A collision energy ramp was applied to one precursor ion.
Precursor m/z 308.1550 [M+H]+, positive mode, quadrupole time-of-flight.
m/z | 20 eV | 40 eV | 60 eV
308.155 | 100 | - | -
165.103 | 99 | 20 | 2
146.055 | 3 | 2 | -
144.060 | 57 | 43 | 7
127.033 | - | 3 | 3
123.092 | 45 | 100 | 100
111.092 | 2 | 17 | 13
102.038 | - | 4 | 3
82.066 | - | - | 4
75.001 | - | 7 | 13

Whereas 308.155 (C14H22N5OS+) is the most intense fragment under gentle conditions, 123.092 (C7H11N2+) prevails under harsh ones.
Fragments: 165.103 C9H13N2O+; 144.060 C5H10N3S+; 123.092 C7H11N2+; 111.092 C6H11N2+
Formula: C14H21N5OS
Smiles: Cc1nn(C)c(C)c1CCC(=O)Nc1nnc(C(C)C)s1
